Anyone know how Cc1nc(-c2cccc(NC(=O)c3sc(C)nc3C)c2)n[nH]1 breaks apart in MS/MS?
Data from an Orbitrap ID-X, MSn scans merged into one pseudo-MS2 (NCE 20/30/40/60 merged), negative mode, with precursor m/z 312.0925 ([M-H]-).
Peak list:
mz 41.998 abund 31 (CNO-) | mz 70.996 abund 19 | mz 112.022 abund 4 (C5H6NS-) | mz 115.030 abund 21 | mz 156.033 abund 10 | mz 156.057 abund 7 (C9H6N3-)
mz 199.063 abund 100 (C10H7N4O-) | mz 312.093 abund 10 (C15H14N5OS-)
